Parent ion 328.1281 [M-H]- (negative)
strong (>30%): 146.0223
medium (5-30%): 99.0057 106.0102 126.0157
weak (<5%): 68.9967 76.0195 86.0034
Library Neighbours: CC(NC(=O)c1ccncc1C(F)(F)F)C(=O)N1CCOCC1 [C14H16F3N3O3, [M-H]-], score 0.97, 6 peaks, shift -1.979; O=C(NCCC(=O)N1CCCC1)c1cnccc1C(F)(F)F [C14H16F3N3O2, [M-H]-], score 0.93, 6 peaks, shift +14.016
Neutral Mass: 329.1351
Formula: C15H18F3N3O2
Fragments: 146.0223 C6H3F3N-, 126.0157 C6H2F2N-, 106.0102 C6HFN-
Smiles: CC(C)(C)N1CC(NC(=O)c2ccncc2C(F)(F)F)CC1=O
Instrument: Bruker timsTOF Pro 2
Collision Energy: 60 eV
Ccs: 175.2
